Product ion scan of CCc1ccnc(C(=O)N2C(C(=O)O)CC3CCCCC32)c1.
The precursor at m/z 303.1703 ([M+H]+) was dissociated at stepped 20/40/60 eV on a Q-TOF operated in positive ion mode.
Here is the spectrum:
mz,intensity,formula
77.0392,13,C6H5+
79.0549,17,C6H7+
81.0705,6,C6H9+
106.0656,93,C7H8N+
107.0860,4,C8H11+
124.0763,4,C7H10NO+
124.1127,15,C8H14N+
134.0608,16,C8H8NO+
151.0874,17,C8H11N2O+
177.1028,9,C10H13N2O+
207.0770,4,C10H11N2O3+
239.1551,5,C16H19N2+
257.1659,76,C16H21N2O+
303.1710,100,C17H23N2O3+
